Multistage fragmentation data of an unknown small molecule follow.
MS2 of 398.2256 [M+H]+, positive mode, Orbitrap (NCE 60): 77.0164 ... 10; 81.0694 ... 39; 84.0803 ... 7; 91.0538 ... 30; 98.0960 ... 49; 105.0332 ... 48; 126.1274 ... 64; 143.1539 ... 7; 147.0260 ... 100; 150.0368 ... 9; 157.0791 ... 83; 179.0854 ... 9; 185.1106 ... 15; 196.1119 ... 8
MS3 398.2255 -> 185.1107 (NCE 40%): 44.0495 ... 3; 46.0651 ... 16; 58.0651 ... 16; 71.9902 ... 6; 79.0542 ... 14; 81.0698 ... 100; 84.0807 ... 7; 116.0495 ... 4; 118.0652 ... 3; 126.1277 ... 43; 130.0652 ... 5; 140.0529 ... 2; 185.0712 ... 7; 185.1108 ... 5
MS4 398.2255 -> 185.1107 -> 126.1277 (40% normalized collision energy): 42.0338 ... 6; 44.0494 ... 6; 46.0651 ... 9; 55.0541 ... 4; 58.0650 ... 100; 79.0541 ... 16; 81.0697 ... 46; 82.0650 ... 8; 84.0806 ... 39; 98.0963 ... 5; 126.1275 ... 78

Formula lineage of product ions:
C23H32N3OS+ -(C14H15NO)-> C9H17N2S+ -(CHNS)-> C8H16N+
Which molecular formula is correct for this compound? C23H31N3OS. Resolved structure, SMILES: CN(C)C1CCCCC1NC(=S)NC(c1ccccc1)C(O)c1ccccc1.
